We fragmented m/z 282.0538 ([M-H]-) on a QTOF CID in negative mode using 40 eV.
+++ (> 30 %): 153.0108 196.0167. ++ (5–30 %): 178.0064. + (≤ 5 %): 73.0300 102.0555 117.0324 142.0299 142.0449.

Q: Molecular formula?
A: C13H14ClNO4
Q: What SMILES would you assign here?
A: CC(CNC(=O)C1Cc2cc(Cl)ccc2O1)C(=O)O
